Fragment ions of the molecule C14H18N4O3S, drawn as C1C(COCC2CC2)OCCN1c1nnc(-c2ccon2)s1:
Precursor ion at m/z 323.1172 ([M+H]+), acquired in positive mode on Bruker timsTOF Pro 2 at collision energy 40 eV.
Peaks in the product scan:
intense [>30%]: 195.0337, 269.0705. moderate [5-30%]: 86.0064, 95.0248, 151.9920, 160.0436, 181.0177, 207.0338, 225.0444, 251.0602. faint [<5%]: 94.0167, 110.0356, 128.0283, 153.0230, 167.0388, 213.0441, 221.0493, 241.0761.
CCS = 169.9
